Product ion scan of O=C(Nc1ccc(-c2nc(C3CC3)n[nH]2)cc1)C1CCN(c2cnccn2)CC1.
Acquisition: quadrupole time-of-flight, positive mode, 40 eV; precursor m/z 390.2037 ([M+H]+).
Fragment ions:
faint | 79.030 [C4H3N2+] 95.050 [C6H7O+] 96.056 [C4H6N3+] 146.072 [C8H8N3+] 147.079 160.087 [C9H10N3+]
moderate | 134.072 [C7H8N3+] 172.088 [C10H10N3+] 201.114 [C11H13N4+]
intense | 108.056 [C5H6N3+] 162.103 [C9H12N3+] 190.098 [C10H12N3O+]
